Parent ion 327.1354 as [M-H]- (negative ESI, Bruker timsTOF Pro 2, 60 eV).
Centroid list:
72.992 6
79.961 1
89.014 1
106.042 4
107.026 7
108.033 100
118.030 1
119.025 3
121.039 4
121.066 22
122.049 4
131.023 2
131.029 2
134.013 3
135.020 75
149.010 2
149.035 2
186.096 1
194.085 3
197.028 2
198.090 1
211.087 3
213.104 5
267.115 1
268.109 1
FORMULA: C18H20N2O4
SMILES: CCc1cccc(Oc2ccc(NC(=O)C3COCCO3)cn2)c1
NAME: N-[6-(3-ethylphenoxy)pyridin-3-yl]-1,4-dioxane-2-carboxamide
